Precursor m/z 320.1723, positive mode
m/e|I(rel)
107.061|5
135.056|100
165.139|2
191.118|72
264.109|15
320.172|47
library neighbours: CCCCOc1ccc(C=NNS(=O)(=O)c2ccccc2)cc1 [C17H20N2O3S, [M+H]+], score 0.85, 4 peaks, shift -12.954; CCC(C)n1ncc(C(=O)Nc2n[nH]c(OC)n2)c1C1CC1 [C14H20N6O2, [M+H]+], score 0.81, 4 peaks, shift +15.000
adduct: [M+H]+
formula: C15H21N5O3
rdbe: 8
smiles: CCC(C)n1ncc(C(=O)N(C)Cc2noc(O)n2)c1C1CC1
name: 1-(butan-2-yl)-5-cyclopropyl-N-[(5-hydroxy-1,2,4-oxadiazol-3-yl)methyl]-N-methyl-1H-pyrazole-4-carboxamide
instrument: Bruker timsTOF Pro 2
collision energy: 20 eV
ccs: 176.9
